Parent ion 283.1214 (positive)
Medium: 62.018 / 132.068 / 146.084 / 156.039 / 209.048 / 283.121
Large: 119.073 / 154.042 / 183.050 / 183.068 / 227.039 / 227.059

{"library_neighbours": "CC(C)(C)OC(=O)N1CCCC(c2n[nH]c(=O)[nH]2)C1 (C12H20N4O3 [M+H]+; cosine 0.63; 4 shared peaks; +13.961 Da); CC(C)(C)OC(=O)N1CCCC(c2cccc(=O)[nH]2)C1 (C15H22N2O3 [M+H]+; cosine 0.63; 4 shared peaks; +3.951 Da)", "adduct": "[M+H]+", "neutral_mass": "282.1135", "formula": "C14H19ClN2O2", "fragments": "227.059 C10H12ClN2O2+, 209.048 C10H10ClN2O+, 183.068 C9H12ClN2+, 154.042 C8H9ClN+, 119.073 C8H9N+", "smiles": "CC(C)(C)OC(=O)N1CCc2cc(N)c(Cl)cc2C1", "instrument": "Orbitrap ID-X", "collision_energy": "NCE 20/30/60 merged"}
